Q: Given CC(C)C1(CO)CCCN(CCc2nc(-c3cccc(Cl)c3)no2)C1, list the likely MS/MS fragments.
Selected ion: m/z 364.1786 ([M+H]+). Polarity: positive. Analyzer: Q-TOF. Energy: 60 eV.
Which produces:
79.055 19
81.071 18
83.086 7
84.081 5
91.055 8
96.081 7
97.065 22
98.097 29
99.081 6
107.086 19
109.088 5
109.102 9
110.097 10
111.001 10
125.097 100
140.144 5
152.144 11
165.023 5
170.154 45
179.002 8
